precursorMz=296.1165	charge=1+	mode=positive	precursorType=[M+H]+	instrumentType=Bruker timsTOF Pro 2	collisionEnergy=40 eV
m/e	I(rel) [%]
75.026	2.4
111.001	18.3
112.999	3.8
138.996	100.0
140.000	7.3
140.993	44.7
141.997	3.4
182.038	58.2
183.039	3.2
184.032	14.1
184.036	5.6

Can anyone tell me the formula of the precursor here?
C14H19ClN3O2+
Propose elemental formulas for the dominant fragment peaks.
182.038 C9H9ClNO+, 138.996 C7H4ClO+, 111.001 C6H4Cl+
Note: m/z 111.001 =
C6H4Cl+
What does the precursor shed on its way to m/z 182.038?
C5H10N2O
Chemical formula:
C14H18ClN3O2
RDB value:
7
Identify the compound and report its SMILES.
O=C(NCCNC(=O)c1ccc(Cl)cc1)NCC1CC1
